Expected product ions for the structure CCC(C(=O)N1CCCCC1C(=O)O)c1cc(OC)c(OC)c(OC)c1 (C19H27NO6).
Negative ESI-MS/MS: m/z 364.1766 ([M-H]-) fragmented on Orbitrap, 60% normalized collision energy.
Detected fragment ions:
| ProductMz | I | label |
| ----- | ----- | ----- |
| 128.0709 | 1.000 | C6H10NO2- |
| 219.0890 | 0.146 |  |
| 275.1154 | 0.085 | C15H17NO4- |
| 234.1124 | 0.070 | C13H16NO3- |
| 290.1387 | 0.057 | C16H20NO4- |
| 204.0658 | 0.036 | C11H10NO3- |
| 284.1646 | 0.030 | C18H22NO2- |
| 246.0758 | 0.030 | C13H12NO4- |
| 260.0915 | 0.029 | C14H14NO4- |
| 178.0497 | 0.027 |  |
